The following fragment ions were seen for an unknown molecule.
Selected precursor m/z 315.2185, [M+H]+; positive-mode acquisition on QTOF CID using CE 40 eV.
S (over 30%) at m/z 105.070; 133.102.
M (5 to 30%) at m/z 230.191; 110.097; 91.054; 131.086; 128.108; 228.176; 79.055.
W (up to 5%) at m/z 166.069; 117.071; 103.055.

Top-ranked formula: C18H26N4O. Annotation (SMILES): CCc1ccccc1CCN1CCCC(O)(Cn2ccnn2)C1.
